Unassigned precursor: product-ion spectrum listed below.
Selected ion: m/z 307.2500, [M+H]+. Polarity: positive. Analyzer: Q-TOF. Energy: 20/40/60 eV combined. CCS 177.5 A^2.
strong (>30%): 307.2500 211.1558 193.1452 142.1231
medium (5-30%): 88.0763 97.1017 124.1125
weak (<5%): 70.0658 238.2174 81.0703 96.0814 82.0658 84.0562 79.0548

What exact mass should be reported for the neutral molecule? 306.2420. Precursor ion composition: C17H31N4O+. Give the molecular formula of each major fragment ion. 211.1558 C10H19N4O+, 193.1452 C10H17N4+, 142.1231 C8H16NO+, 124.1125 C8H14N+, 97.1017 C7H13+, 88.0763 C4H10NO+. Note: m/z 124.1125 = C8H14N+. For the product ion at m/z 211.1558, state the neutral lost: C7H12. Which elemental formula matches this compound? C17H30N4O. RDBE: 5. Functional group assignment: tertiary amine, piperidine. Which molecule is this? 1-{2-[(2-methylcyclohexyl)oxy]ethyl}-3-[(1H-1,2,4-triazol-1-yl)methyl]piperidine. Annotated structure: n1cncn1CC1CCCN(CCOC2CCCCC2C)C1.
